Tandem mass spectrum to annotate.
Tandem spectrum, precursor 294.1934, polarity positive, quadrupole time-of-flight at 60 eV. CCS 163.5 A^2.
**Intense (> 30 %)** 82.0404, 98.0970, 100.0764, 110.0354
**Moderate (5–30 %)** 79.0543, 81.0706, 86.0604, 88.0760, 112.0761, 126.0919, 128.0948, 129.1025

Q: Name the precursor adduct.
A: [M+H]+
Q: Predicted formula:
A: C14H23N5O2
Q: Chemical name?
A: 1-[3-ethyl-4-(morpholin-4-yl)pyrrolidin-1-yl]-2-(1H-1,2,4-triazol-3-yl)ethan-1-one
Q: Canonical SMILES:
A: CCC1CN(C(=O)Cc2nc[nH]n2)CC1N1CCOCC1
